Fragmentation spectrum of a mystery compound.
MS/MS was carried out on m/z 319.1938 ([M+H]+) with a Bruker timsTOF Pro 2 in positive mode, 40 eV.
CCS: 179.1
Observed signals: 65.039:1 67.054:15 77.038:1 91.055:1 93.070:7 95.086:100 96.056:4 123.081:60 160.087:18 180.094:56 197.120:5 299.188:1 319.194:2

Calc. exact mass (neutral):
318.1856
Precursor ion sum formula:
C17H24FN4O+
Which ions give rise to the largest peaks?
180.094 C9H11FN3+; 160.087 C9H10N3+; 123.081 C8H11O+; 95.086 C7H11+; 67.054 C5H7+
Assignment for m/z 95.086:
C7H11+
Seeing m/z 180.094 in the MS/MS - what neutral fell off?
C8H13NO
State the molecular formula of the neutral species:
C17H23FN4O
Rings/DBs:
8
Q: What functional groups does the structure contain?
amide, aniline nitrogen, pyrrolidine
Structure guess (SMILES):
C(=O)(NCC1CC(F)CN1c1cccnn1)C1=CCCCCC1
